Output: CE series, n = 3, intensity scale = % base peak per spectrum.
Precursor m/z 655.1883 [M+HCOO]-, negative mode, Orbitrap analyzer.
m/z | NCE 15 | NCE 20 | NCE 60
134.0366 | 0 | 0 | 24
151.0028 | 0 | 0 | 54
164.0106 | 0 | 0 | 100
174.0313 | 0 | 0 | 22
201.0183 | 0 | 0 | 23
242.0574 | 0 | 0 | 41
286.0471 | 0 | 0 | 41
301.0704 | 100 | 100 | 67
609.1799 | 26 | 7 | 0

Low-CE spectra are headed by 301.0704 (C16H13O6-); high-CE spectra are headed by 164.0106 (C8H4O4-).
{"fragments": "609.1799 C28H33O15-; 301.0704 C16H13O6-; 286.0471 C15H10O6-; 242.0574 C14H10O4-; 201.0183 C11H5O4-; 174.0313 C10H6O3-; 164.0106 C8H4O4-; 151.0028 C7H3O4-", "formula": "C28H34O15", "smiles": "COc1ccc(C2CC(=O)c3c(O)cc(OC4OC(COC5OC(C)C(O)C(O)C5O)C(O)C(O)C4O)cc3O2)cc1O", "name": "hesperidin"}
